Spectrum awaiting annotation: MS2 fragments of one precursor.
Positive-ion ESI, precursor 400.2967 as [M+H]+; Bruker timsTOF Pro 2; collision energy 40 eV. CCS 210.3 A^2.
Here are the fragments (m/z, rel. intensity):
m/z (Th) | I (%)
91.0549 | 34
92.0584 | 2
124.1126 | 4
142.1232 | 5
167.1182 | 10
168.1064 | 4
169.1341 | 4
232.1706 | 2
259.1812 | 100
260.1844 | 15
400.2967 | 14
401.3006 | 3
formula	C24H37N3O2
smiles	CCC1(CNC(=O)N2CCC3(CCCOC3)C2)CCN(Cc2ccccc2)CC1
